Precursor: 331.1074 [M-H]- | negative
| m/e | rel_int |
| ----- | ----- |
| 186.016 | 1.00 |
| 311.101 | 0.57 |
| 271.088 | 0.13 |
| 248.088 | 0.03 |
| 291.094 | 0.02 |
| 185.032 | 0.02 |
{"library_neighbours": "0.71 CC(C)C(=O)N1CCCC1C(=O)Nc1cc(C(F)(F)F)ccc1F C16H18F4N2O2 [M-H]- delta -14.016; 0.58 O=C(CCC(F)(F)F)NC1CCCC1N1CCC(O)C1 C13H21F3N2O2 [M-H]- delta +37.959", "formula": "C15H16F4N2O2", "neutral_losses": "FH (hydrogen fluoride) to 311.101", "rdbe": "7", "groups": "amide, benzene ring, aryl fluoride", "smiles": "NC(=O)C1(CNC(=O)C(F)(F)c2c(F)cccc2F)CCCC1", "instrument": "Orbitrap ID-X", "collision_energy": "NCE 15%"}
